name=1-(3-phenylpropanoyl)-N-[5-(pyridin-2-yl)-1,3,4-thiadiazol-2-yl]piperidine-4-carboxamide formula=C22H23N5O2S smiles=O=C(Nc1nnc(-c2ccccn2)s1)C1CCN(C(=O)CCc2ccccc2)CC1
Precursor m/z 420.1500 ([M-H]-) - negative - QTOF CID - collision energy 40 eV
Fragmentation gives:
TALL (30-100%): 284.1405. MEDIUM (5-30%): 420.1508 [C22H22N5O2S-] / 152.0830 / 288.0936 [C13H14N5OS-] / 177.0243 [C7H5N4S-].
Ion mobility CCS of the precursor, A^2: 213.0
